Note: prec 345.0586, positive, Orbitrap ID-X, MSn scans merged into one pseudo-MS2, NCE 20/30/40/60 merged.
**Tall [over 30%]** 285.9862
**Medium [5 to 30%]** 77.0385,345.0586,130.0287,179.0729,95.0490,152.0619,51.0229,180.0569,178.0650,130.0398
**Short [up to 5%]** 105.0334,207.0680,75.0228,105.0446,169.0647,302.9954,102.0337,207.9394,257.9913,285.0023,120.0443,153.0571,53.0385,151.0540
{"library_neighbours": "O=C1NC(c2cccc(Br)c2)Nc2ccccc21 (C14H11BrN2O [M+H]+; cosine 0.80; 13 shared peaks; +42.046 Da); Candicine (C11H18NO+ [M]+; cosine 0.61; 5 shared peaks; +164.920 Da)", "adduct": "[M+H]+", "formula": "C17H17BrN2O", "smiles": "CCCN1C(=O)c2ccccc2NC1c1ccc(Br)cc1"}
